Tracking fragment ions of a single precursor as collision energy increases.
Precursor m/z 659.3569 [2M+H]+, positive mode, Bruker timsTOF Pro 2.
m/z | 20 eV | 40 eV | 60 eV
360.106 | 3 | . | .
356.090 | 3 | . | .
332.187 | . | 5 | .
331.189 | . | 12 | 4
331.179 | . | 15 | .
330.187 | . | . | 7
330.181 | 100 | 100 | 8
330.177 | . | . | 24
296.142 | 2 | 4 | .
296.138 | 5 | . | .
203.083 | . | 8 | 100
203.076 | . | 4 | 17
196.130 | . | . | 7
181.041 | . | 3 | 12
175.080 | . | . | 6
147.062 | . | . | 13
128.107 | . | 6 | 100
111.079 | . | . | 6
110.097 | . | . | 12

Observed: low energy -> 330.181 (C18H24N3O3+) base peak; high energy -> 203.083 (C11H11N2O2+) base peak.
{"fragments": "330.181 C18H24N3O3+, 203.083 C11H11N2O2+, 128.107 C7H14NO+, 110.097 C7H12N+", "formula": "C18H23N3O3", "name": "5-{4-oxo-4-[3-(oxolan-3-yl)azetidin-1-yl]butyl}-2,3-dihydro-1H-1,3-benzodiazol-2-one", "smiles": "O=C(CCCc1ccc2[nH]c(=O)[nH]c2c1)N1CC(C2CCOC2)C1"}
